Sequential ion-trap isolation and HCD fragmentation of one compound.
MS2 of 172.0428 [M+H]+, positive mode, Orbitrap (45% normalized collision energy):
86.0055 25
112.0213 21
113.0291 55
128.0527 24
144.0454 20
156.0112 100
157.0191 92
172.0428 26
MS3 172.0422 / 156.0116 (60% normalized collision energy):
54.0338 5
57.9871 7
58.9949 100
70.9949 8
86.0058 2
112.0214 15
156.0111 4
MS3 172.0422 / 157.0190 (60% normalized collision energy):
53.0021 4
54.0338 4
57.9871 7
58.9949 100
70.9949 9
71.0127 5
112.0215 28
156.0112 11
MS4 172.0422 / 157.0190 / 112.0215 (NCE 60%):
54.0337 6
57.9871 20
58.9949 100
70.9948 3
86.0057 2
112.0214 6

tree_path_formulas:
C7H10NO2S+, minus CH4 gives C6H6NO2S+
C7H10NO2S+, minus CH3 gives C6H7NO2S+, minus CHO2 gives C5H6NS+
formula	C7H9NO2S
smiles	CC(C)c1ncc(C(=O)O)s1
